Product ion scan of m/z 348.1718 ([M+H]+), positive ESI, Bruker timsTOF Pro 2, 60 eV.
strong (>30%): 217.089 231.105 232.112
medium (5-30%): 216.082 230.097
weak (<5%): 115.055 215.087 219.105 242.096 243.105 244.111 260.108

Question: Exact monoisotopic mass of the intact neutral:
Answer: 347.1634
Question: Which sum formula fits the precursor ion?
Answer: C21H22N3O2+
Question: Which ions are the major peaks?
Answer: 232.112 C17H14N+, 231.105 C17H13N+, 217.089 C16H11N+
Question: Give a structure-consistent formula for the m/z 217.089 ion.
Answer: C16H11N+
Question: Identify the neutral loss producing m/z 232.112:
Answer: C4H8N2O2
Question: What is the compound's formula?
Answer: C21H21N3O2
Question: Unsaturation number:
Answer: 13
Question: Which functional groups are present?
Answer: amide; benzene ring; pyridine
Question: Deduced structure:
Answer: Cc1c(CC(=O)N(C)CC(N)=O)c(-c2ccccc2)nc2ccccc12
